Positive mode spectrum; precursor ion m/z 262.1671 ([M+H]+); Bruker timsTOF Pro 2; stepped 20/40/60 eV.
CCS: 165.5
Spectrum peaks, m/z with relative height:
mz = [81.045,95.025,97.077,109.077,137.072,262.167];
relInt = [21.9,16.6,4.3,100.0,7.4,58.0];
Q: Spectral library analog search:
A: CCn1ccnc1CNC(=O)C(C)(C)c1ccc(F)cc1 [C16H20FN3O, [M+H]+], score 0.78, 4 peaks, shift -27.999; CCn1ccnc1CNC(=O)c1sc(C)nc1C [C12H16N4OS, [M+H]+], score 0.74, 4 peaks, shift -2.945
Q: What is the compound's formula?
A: C13H19N5O
Q: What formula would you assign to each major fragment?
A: 109.077 C6H9N2+, 95.025 C4H3N2O+, 81.045 C4H5N2+
Q: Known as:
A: N-[(1-ethyl-1H-imidazol-2-yl)methyl]-1-(propan-2-yl)-1H-pyrazole-3-carboxamide
Q: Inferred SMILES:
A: CCn1ccnc1CNC(=O)c1ccn(C(C)C)n1
